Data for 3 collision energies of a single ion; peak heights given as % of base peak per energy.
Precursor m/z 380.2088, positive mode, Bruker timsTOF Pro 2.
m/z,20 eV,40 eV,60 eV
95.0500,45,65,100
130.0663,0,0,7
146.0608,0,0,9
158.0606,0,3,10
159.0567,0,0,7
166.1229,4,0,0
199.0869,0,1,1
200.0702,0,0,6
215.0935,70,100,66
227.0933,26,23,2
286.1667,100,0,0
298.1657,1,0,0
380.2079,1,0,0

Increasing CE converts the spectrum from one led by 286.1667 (C15H20N5O+) to one led by 95.0500 (C6H7O+).
Which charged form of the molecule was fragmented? [M+H]+
What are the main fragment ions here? 286.1667 C15H20N5O+; 227.0933 C12H11N4O+; 215.0935 C11H11N4O+; 95.0500 C6H7O+
Predicted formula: C21H25N5O2
Structure, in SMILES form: c1cc(C)cc2c(=O)n(C)c3nnc(CN(Cc4ccc(C)o4)C(C)C)n3c12
